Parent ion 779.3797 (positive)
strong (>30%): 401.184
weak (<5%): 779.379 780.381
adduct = [2M+Na]+
neutral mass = 378.1943
formula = C23H26N2O3
fragments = 401.184 C23H26N2NaO3+
instrument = Bruker timsTOF Pro 2
collision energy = 20/40/60 eV combined
ccs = 272.8
